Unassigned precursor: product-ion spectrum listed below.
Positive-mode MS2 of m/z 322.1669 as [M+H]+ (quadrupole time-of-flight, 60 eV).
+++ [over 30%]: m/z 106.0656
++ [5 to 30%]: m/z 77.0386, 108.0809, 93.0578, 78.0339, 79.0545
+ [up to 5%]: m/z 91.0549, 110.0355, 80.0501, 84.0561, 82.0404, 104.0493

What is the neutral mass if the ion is [M+H]+? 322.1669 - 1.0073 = 321.1596 Da.
Of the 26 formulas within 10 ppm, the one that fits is C18H19N5O (+2.1 ppm, RDBE 12).
Breaking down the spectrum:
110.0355 C4H4N3O+, loss of C14H16N2
108.0809 C7H10N+, loss of C11H10N4O
106.0656 C7H8N+, loss of C11H12N4O
93.0578 C6H7N+, loss of C12H13N4O
91.0549 C7H7+, loss of C11H13N5O
79.0545 C6H7+, loss of C12H13N5O
78.0339 C5H4N+, loss of C13H16N4O
77.0386 C6H5+, loss of C12H15N5O; phenyl
Fragment-to-structure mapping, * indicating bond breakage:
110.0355 *C(=O)Nc1ccn(*)n1
93.0578 *Cc1ccncc1
91.0549 *c1ccc(C)cc1
79.0545 *c1ccc(*)cc1
Our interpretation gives 1-(4-methylphenyl)-3-{1-[2-(pyridin-4-yl)ethyl]-1H-pyrazol-3-yl}urea (C18H19N5O): Cc1ccc(NC(=O)Nc2ccn(CCc3ccncc3)n2)cc1
